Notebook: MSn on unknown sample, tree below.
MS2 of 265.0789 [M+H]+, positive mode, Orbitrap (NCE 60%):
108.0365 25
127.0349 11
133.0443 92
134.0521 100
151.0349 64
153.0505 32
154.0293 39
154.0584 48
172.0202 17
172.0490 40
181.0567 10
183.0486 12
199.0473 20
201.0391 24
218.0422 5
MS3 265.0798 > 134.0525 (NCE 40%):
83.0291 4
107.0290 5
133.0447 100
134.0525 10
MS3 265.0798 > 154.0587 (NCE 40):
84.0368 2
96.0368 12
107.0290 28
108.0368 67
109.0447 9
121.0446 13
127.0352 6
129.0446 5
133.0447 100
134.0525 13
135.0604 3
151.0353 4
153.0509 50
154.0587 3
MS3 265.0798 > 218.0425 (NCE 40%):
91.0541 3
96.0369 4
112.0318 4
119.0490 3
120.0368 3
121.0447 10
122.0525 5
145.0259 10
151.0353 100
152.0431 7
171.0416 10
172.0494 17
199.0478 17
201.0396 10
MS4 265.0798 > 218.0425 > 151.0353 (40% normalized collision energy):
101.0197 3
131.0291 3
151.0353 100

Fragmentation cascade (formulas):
C10H12F3N2O3+ -(CH5NO)-> C9H7F3NO2+
formula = C10H11F3N2O3
smiles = CC(N)(c1cc([N+](=O)[O-])ccc1F)C(F)(F)CO
